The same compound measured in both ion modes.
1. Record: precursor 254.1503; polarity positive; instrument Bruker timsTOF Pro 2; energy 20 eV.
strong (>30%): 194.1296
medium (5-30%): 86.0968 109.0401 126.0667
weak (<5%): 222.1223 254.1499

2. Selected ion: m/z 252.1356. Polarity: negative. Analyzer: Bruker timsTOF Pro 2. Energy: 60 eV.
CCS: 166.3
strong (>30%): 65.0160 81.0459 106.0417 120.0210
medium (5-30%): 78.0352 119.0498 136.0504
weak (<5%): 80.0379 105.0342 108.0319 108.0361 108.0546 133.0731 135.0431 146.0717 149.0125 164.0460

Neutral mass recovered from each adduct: 253.1430 from 254.1503 as [M+H]+; 253.1429 from 252.1356 as [M-H]-.
- Neutral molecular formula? C12H19N3O3
- Note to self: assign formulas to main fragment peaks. from the [M+H]+ precursor, 194.1296 C10H16N3O+, 126.0667 C5H8N3O+, 109.0401 C5H5N2O+, 86.0968 C5H12N+
- Which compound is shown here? methyl 3,3-dimethyl-2-[(3-methyl-1H-pyrazol-5-yl)formamido]butanoate
- SMILES: COC(=O)C(NC(=O)c1cc(C)n[nH]1)C(C)(C)C
